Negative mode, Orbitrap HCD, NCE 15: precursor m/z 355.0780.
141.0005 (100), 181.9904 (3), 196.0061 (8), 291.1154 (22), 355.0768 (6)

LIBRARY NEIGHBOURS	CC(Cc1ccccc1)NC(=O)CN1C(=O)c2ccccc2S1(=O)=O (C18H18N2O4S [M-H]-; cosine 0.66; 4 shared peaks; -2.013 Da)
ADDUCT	[M-H]-
NEUTRAL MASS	356.0864
FORMULA	C15H20N2O4S2
FRAGMENTS	291.1154 C15H19N2O2S-, 196.0061 C8H6NO3S-, 181.9904 C7H4NO3S-, 141.0005 C6H5O2S-
NEUTRAL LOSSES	O2S (sulfur dioxide) to 291.1154
NAME	N-[2-(tert-butylsulfanyl)ethyl]-2-(1,1-dioxido-3-oxo-1,2-benzisothiazol-2(3H)-yl)acetamide
SMILES	CC(C)(C)SCCNC(=O)CN1C(=O)c2ccccc2S1(=O)=O
